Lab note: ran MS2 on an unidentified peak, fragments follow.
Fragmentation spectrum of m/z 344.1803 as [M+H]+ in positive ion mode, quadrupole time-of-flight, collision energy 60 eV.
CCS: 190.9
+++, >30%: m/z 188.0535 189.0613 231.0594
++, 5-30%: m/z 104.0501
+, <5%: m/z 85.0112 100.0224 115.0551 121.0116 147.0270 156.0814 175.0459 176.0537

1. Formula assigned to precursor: C19H26N3OS+
2. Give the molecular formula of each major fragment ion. 231.0594 C12H11N2OS+; 189.0613 C11H11NS+; 188.0535 C11H10NS+; 176.0537 C10H10NS+; 104.0501 C7H6N+
3. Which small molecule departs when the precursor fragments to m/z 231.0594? C7H15N
4. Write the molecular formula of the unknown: C19H25N3OS
5. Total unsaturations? 9
6. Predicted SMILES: Cc1nc(-c2ccccc2)sc1CNC(=O)N(C)C1CCCCC1
